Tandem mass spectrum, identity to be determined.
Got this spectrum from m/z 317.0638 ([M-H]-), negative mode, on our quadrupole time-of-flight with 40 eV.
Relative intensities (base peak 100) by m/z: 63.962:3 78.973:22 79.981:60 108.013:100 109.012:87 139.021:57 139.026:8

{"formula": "C12H18N2O4S2", "name": "N-(2-ethanesulfonamidoethyl)-4H,6H,7H-thieno[3,2-c]pyran-2-carboxamide", "smiles": "CCS(=O)(=O)NCCNC(=O)c1cc2c(s1)CCOC2"}
